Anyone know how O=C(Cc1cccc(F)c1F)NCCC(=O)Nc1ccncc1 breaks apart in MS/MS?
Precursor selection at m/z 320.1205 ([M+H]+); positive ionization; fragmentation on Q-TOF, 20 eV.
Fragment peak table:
strong (>30%): 95.0605 [C5H7N2+] 149.0716 320.1211 [C16H16F2N3O2+]
medium (5-30%): 96.0566 226.0675 [C11H10F2NO2+]
